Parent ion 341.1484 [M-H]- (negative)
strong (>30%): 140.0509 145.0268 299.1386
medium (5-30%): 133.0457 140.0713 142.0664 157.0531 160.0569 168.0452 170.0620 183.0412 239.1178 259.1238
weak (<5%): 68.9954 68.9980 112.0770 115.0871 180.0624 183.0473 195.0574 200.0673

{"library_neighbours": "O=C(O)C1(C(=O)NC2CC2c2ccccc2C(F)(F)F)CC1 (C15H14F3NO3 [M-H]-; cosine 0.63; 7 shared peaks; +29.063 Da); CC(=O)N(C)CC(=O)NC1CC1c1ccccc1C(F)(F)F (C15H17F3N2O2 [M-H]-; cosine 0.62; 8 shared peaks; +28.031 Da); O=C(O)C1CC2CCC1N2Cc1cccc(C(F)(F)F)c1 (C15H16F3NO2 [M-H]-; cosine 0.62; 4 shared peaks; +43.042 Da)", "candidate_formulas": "C17H21F3N2O2 (+0.5 ppm), C12H27FN4O2S2 (-0.8 ppm), C15H26F3O3P (-4.4 ppm), C12H22N8O2S (-8.7 ppm); 53 CHNOPSFCl formulas within 10 ppm", "formula": "C17H21F3N2O2", "smiles": "CC(=O)NC(C(=O)NC1CC1c1ccccc1C(F)(F)F)C(C)C", "instrument": "Bruker timsTOF Pro 2", "collision_energy": "40 eV", "ccs": "178.4"}
